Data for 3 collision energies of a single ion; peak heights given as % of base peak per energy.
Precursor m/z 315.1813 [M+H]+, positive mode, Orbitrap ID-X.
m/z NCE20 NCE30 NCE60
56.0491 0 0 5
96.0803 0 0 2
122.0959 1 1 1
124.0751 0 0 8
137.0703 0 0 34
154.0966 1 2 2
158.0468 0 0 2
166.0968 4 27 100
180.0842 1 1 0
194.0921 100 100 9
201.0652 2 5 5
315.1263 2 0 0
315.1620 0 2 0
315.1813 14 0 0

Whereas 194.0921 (C9H12N3O2+) is the most intense fragment under gentle conditions, 166.0968 (C8H12N3O+) prevails under harsh ones.
1. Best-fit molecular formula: C17H22N4O2
2. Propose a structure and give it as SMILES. c1(C)cccc(NC(=O)Cn2c(N)nc(CC)c(C)c2=O)c1C
